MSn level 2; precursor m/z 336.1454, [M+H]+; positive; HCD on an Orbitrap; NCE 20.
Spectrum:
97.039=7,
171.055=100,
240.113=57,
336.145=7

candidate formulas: C18H17N5O2 (-0.3 ppm), C10H19ClFN9O (-1.2 ppm), C11H22F4N3O2P (-1.4 ppm); 24 CHNOPSFCl formulas within 5 ppm
formula: C18H17N5O2
rdbe: 13
smiles: O=C(c1cccc(-n2cccn2)c1)N1CCC(Oc2ncccn2)C1
